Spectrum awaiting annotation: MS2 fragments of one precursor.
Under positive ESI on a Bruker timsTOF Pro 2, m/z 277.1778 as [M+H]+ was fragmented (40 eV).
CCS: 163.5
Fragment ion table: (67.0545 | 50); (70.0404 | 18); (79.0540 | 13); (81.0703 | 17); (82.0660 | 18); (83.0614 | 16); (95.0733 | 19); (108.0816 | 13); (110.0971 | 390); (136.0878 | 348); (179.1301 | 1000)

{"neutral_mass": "276.1699", "formula": "C13H20N6O", "rdbe": "7", "groups": "tertiary amine, piperidine", "smiles": "CCc1noc(CN2CCCC(Cn3cncn3)C2)n1"}
